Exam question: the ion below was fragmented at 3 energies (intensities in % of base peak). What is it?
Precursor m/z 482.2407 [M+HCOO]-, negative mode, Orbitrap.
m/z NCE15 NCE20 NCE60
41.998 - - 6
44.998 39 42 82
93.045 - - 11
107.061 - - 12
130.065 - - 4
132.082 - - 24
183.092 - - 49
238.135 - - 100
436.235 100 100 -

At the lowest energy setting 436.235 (C24H30N5O3-) is the base peak; at the highest, 238.135 (C15H16N3-) is.
Fragments	436.235 C24H30N5O3-; 238.135 C15H16N3-; 132.082 C9H10N-; 107.061 C6H7N2-; 93.045 C5H5N2-; 44.998 CHO2-
Formula	C24H31N5O3
Name	ETHYL 4-[2-(3-PHENYLPIPERAZIN-1-YL)PYRIDINE-4-AMIDO]PIPERIDINE-1-CARBOXYLATE
Smiles	CCOC(=O)N1CCC(NC(=O)c2ccnc(N3CCNC(c4ccccc4)C3)c2)CC1
